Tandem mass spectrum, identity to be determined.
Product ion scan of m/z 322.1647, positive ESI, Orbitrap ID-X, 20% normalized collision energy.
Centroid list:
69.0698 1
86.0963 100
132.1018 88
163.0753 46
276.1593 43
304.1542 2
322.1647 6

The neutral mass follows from [M+H]+ as 322.1647 - 1.0073 = 321.1574 Da.
Candidate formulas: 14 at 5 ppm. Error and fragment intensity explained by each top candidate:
C15H25F2NO2S +0.1 ppm, 84%
C17H23NO5 -0.6 ppm, 100%
C12H24ClN5O3 +2.0 ppm, 67%
C11H24N5O4P +2.6 ppm, 67%
C10H23N7O3S -2.8 ppm, 84%
C17H23NO5 was retained as the molecular formula: -0.6 ppm, RDBE 7, best fragment agreement.
Observed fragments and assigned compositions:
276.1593 C16H22NO3+, loss of formic acid (or H2O + CO) (CH2O2)
163.0753 C10H11O2+, loss of C7H13NO3
132.1018 C6H14NO2+, loss of C11H10O3
86.0963 C5H12N+, loss of C12H12O5; leucine/isoleucine immonium
Assign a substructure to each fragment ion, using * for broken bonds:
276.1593 *C(NC(=O)Cc1ccc2c(c1)OCCCO2)C(C)CC
163.0753 *Cc1ccc2c(c1)OCCCO2
132.1018 *NC(C(=O)O)C(C)CC
86.0963 *NC(*)C(C)CC
Name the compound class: Organic acids and derivatives / Carboxylic acids and derivatives
Verdict: CCC(C)C(NC(=O)Cc1ccc2c(c1)OCCCO2)C(=O)O (formula C17H23NO5).
Note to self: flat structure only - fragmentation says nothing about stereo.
